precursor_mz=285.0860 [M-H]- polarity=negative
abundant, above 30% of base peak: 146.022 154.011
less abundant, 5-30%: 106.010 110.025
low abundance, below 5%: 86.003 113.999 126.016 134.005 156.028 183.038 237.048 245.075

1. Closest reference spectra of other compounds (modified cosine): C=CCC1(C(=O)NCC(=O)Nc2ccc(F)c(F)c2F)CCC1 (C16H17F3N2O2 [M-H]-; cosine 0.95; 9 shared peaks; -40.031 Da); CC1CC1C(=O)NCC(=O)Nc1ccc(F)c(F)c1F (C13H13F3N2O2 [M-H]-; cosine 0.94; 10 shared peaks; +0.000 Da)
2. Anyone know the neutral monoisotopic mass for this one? 286.0929
3. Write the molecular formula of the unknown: C13H13F3N2O2
4. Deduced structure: O=C(CNC(=O)C1CCC1)Nc1ccc(F)c(F)c1F
5. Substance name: 2-(cyclobutylformamido)-N-(2,3,4-trifluorophenyl)acetamide
6. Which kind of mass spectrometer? Bruker timsTOF Pro 2
7. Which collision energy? 40 eV
8. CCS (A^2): 163.4
